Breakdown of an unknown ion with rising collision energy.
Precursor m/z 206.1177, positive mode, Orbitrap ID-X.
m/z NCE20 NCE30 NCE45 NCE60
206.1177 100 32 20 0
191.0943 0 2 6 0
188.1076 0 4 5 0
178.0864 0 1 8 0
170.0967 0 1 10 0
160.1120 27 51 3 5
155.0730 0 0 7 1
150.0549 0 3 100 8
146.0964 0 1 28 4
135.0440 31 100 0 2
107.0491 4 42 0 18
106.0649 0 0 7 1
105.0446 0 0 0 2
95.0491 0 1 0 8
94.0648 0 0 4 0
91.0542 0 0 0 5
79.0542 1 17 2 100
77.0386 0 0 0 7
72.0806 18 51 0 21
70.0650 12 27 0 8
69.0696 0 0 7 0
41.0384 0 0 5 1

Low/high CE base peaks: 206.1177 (C12H16NO2+) / 79.0542 (C6H7+).
Adduct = [M+H]+
Fragments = 170.0967 C12H12N+; 160.1120 C11H14N+; 150.0549 C8H8NO2+; 146.0964 C10H12N+; 135.0440 C8H7O2+; 107.0491 C7H7O+; 79.0542 C6H7+; 72.0806 C4H10N+
Formula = C12H15NO2
Smiles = N1(C(C(=O)O)c2ccccc2)CCCC1
